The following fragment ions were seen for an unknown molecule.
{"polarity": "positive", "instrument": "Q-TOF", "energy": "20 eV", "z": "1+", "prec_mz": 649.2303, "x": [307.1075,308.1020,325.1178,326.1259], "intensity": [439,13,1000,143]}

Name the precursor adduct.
[2M+H]+
What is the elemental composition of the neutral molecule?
C18H16N2O4
Annotation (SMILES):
O=C1CC(C(=O)NCc2ccc(C(=O)O)cc2)c2ccccc2N1
What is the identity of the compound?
4-{[(2-oxo-1,2,3,4-tetrahydroquinolin-4-yl)formamido]methyl}benzoic acid
